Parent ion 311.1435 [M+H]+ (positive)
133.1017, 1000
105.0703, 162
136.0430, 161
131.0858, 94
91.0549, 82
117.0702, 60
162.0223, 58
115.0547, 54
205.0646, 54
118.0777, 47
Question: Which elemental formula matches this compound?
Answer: C15H22N2O3S
Question: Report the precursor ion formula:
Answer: C15H23N2O3S+
Question: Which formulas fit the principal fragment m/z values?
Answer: 136.0430 C4H10NO2S+; 133.1017 C10H13+; 131.0858 C10H11+; 105.0703 C8H9+; 91.0549 C7H7+
Question: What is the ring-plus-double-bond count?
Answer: 6
Question: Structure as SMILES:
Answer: Cc1ccc(C)c(C(C)NC(=O)N2CCS(=O)(=O)CC2)c1
Question: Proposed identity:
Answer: N-[1-(2,5-dimethylphenyl)ethyl]-1,1-dioxo-1lambda6-thiomorpholine-4-carboxamide
Question: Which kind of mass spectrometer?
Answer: Bruker timsTOF Pro 2
Question: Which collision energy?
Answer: stepped 20/40/60 eV
Question: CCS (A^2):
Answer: 176.3
